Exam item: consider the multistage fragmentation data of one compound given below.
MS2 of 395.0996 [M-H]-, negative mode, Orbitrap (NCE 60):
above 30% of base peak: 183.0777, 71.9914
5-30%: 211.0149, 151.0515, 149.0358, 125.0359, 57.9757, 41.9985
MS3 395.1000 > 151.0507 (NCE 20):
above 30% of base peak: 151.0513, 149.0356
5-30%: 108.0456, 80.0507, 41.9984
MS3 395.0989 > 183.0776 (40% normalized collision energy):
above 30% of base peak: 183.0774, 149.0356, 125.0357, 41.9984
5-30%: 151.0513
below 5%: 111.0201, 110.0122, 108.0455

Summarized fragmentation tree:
C17H17F2N4O3S- -(C10H10F2N2OS)-> C7H7N2O2-
C17H17F2N4O3S- -(C9H6F2N2S)-> C8H11N2O3-
formula	C17H18F2N4O3S
smiles	COC1CC(C(N)=O)N(CC(=O)Nc2nc(-c3ccc(F)c(F)c3)cs2)C1
